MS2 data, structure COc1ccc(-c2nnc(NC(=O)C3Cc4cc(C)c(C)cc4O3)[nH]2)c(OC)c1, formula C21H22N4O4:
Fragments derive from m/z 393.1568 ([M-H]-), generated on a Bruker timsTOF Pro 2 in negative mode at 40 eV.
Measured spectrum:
- 134.025 : 6
- 147.081 : 10
- 148.040 : 6
- 161.037 : 8
- 174.055 : 9
- 175.062 : 17
- 203.058 : 16
- 204.065 : 100
- 219.089 : 39
- 230.045 : 18
- 231.052 : 10
- 245.069 : 15
CCS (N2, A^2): 210.9
